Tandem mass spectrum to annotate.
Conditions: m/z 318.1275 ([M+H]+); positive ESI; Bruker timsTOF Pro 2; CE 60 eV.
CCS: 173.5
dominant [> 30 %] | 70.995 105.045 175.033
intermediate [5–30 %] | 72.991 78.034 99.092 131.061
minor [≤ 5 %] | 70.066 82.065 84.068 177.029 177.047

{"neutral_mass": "317.1198", "fragments": "175.033 C9H7N2S+; 78.034 C5H4N+; 70.066 C4H8N+", "formula": "C16H19N3O2S", "groups": "ester; methoxy; tertiary amine; pyridine; piperidine; thiazole", "name": "methyl (2R)-1-{[2-(pyridin-2-yl)-1,3-thiazol-4-yl]methyl}piperidine-2-carboxylate", "smiles": "COC(=O)C1CCCCN1Cc1csc(-c2ccccn2)n1"}
